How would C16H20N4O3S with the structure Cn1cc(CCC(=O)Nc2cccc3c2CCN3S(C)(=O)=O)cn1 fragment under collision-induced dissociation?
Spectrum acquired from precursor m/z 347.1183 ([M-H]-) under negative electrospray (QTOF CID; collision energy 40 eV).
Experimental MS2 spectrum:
mass,Height,label
131.059,0.20,
159.050,0.22,
267.126,1.00,C15H15N4O-
Collision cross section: 201.4
